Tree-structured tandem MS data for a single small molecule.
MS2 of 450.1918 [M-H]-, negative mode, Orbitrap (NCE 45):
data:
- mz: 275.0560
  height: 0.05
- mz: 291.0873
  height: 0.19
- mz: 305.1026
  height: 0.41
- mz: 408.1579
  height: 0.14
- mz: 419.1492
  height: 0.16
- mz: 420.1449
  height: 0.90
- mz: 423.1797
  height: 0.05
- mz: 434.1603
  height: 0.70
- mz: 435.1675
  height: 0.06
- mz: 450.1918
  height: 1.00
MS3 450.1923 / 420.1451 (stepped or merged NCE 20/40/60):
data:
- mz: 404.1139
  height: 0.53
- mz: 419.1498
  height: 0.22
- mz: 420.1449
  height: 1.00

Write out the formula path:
C27H24N5O2-, minus C2H6 gives C25H18N5O2-
Chemical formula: C27H25N5O2
Elucidated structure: COc1ccc2c(Nc3cc(NC(=O)c4cccc(C(C)(C)C#N)c4)ccc3C)ncnc2c1
